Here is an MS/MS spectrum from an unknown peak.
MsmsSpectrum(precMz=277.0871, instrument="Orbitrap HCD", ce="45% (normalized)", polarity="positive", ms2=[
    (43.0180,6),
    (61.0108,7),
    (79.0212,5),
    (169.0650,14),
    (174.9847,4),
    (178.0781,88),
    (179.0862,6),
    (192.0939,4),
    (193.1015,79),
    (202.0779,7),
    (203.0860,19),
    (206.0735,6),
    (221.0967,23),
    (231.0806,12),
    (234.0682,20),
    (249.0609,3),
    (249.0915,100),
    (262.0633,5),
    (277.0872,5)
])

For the [M+H]+ case the neutral comes to 277.0871 - 1.0073 = 276.0798 Da.
Searched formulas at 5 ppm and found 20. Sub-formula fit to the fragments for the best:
C7H17FN2O6S +2.5 ppm, 85%
C10H14ClFN4O2 +3.2 ppm, 66%
C9H14FN4O3P +3.9 ppm, 95%
C18H12O3 +4.3 ppm, 95%
Result: C18H12O3 (+4.3 ppm, RDBE 13). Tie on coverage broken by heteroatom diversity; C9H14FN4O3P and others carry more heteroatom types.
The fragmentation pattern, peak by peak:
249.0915 C17H13O2+, loss of carbon monoxide (CO)
234.0682 C16H10O2+, loss of C2H3O
221.0967 C16H13O+, loss of C2O2
193.1015 C15H13+, loss of C3O3
178.0781 C14H10+, loss of C4H3O3
Identification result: Tanshinone I (C18H12O3) with SMILES C1(=O)C(=O)c2c(C)coc2-c2ccc3c(C)cccc3c21.
source_family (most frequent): Lamiaceae
